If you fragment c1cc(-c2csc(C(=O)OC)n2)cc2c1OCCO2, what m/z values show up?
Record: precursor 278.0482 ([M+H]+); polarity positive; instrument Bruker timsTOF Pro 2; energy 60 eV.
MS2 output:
STRONG [30-100%]: m/z 146.0061
MEDIUM [5-30%]: m/z 76.0314 / 102.0343 / 104.0261 / 118.9956 / 134.0063 / 145.0288 / 158.0063 / 160.0526 / 162.0013 / 175.0090
WEAK [0-5%]: m/z 90.0343 / 106.9955 / 114.0345 / 174.0013
